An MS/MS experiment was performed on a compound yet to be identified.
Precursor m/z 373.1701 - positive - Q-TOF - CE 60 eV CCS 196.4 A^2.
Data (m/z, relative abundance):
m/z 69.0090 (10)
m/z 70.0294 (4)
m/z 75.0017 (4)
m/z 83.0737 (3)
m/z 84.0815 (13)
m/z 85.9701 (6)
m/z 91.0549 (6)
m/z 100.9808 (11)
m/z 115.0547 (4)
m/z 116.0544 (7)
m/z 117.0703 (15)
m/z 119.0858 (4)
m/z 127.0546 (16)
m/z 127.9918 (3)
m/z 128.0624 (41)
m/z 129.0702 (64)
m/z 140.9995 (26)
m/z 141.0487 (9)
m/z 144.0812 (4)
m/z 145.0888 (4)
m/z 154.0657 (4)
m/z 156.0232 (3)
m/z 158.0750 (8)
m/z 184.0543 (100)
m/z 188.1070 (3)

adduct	[M+H]+
formula	C19H24N4O2S
smiles	CCCCc1nnc(NC(=O)N2CCOC3(CCc4ccccc43)C2)s1
